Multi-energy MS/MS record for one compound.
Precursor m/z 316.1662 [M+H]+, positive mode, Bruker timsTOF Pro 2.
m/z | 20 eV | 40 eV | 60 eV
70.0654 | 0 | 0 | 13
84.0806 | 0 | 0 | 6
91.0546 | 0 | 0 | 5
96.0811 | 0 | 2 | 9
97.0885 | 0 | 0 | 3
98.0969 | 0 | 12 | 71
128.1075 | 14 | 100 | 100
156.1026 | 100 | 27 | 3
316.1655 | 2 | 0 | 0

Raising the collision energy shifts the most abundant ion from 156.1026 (C8H14NO2+) to 128.1075 (C7H14NO+).
Key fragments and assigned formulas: 156.1026 C8H14NO2+, 128.1075 C7H14NO+, 98.0969 C6H12N+, 70.0654 C4H8N+. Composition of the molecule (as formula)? C17H21N3O3. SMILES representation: c1ccccc1Cc1noc(CN2CCCCC2C(=O)OC)n1.
